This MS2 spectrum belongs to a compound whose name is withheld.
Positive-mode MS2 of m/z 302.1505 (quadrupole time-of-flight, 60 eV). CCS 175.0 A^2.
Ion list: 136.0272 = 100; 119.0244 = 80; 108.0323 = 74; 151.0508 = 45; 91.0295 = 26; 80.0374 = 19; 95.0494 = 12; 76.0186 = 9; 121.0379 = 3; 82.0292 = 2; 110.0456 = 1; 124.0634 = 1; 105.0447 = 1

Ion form [M+H]+; neutral M computed as 302.1505 - 1.0073 = 301.1432.
Candidates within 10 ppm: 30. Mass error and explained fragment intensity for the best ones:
C13H20FN3O4 -1.9 ppm, 78%
C16H19N3O3 +1.9 ppm, 99%
C10H20N7O2P +5.4 ppm, 99%
C9H16FN9O2 +7.1 ppm, 99%
Rather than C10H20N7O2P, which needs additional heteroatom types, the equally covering C16H19N3O3 is selected (+1.9 ppm, RDBE 9).
Major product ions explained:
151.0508 C7H7N2O2+, loss of C9H13NO
136.0272 C6H4N2O2+, loss of C10H16NO
119.0244 C6H3N2O+, loss of C10H17NO2
108.0323 C5H4N2O+, loss of C11H16NO2
91.0295 C5H3N2+, loss of C11H17NO3
Structural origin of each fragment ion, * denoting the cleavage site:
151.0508 *C(=O)Nc1ccc(OC)nc1
136.0272 *Oc1ccc(NC(*)=O)cn1
119.0244 *C(=O)Nc1ccc(*)nc1
108.0323 *Nc1ccc(O*)nc1
The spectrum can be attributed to 3-cyclopropyl-1-(6-methoxypyridin-3-yl)-3-[(5-methylfuran-2-yl)methyl]urea, C16H19N3O3, COc1ccc(NC(=O)N(Cc2ccc(C)o2)C2CC2)cn1.
